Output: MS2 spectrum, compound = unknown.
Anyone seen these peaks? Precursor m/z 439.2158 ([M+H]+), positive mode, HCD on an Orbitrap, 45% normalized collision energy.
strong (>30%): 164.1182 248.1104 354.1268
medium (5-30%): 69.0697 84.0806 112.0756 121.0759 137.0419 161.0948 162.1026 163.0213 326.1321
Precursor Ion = C24H31N4O2S+
Neutral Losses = C5H11N (piperidine) to 354.1268
Formula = C24H30N4O2S
Rdbe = 12
Smiles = O=C(c1cc2c(s1)CCC(C(=O)N1CCN(c3ccccn3)CC1)C2)N1CCCCC1
Name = 1-[2-(PIPERIDINE-1-CARBONYL)-4,5,6,7-TETRAHYDRO-1-BENZOTHIOPHENE-5-CARBONYL]-4-(PYRIDIN-2-YL)PIPERAZINE
